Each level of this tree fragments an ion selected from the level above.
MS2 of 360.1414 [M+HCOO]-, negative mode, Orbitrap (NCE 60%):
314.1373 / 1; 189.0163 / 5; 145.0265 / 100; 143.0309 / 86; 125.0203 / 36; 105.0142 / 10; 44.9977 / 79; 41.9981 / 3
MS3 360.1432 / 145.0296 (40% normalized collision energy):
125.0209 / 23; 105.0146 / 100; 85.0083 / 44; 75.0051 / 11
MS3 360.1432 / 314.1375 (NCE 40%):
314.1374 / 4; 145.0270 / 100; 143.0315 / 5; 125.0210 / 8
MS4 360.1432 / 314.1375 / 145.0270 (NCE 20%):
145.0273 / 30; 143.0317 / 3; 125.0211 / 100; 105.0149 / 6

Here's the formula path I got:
C17H21F3NO4-, minus CH2O2 gives C16H19F3NO2-, minus C9H15NO2 gives C7H4F3-
1. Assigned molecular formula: C16H20F3NO2
2. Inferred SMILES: CC(C)(NC(=O)c1ccc(C(F)F)c(F)c1)C1CCOCC1
